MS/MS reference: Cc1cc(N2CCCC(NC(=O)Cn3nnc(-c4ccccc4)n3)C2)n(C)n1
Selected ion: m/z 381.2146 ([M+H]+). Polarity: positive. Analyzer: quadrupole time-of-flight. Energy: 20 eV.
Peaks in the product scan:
peakList = [(178.1345,999,"C10H16N3+"),(353.2093,875),(205.1457,617,"C11H17N4+"),(381.2154,558,"C19H25N8O+"),(232.1565,129,"C12H18N5+"),(221.1405,97,"C11H17N4O+"),(149.0713,73),(336.1820,47),(185.1076,35),(233.1484,35),(325.2025,24)]
Ion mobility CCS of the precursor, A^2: 183.9
